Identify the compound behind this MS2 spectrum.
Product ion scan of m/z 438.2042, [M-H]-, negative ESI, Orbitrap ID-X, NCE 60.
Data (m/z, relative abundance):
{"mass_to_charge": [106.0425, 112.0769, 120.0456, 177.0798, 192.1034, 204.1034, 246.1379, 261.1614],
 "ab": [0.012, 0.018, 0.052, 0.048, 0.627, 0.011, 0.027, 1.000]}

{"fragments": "261.1614 C15H21N2O2-, 192.1034 C11H14NO2-, 120.0456 C7H6NO-", "formula": "C24H29N3O5", "rdbe": "12", "smiles": "COc1cccc(CNC(=O)C2(C)CCCN(C(=O)Nc3ccc4c(c3)OCCO4)C2)c1", "name": "N1-(2,3-DIHYDRO-1,4-BENZODIOXIN-6-YL)-N3-[(3-METHOXYPHENYL)METHYL]-3-METHYLPIPERIDINE-1,3-DICARBOXAMIDE"}
